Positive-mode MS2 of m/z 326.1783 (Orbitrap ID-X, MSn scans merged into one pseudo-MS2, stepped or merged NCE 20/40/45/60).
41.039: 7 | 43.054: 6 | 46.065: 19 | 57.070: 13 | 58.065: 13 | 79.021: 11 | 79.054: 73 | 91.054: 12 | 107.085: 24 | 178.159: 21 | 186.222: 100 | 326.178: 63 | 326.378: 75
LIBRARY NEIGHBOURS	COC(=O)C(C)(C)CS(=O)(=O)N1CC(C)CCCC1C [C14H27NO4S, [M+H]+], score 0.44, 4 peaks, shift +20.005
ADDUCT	[M+H-H2O]+
FORMULA	C17H29NO4S
DIAGNOSTIC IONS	57.070 = butyl cation
SMILES	CC1(C)CN(C(=O)CS(=O)(=O)C(C)C)CC2(CC3CCC2C3)O1
